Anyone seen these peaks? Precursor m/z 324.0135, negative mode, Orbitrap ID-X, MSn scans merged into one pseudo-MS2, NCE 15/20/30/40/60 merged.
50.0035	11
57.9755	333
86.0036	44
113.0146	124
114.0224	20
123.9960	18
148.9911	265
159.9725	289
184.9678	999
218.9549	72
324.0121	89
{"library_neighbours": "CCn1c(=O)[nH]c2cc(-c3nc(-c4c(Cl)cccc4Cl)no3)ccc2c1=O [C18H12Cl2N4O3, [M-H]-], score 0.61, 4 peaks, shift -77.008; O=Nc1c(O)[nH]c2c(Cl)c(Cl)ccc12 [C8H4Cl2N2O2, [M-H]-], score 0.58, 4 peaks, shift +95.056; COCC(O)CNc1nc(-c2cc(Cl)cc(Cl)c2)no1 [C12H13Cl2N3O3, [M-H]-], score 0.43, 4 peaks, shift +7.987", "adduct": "[M-H]-", "candidate_formulas": "C14H13Cl2N3S (+0.2 ppm), C12H15Cl2FNO2P (+1.9 ppm), C12H8F5NO2S (+3.6 ppm); 45 CHNOPSFCl formulas within 5 ppm", "formula": "C14H13Cl2N3S", "fragments": "218.9549 C7H5Cl2N2S-, 159.9725 C6H4Cl2N-, 86.0036 C6N-, 57.9755 CNS-", "smiles": "S=C(NCCc1ccccn1)Nc1ccc(Cl)c(Cl)c1"}
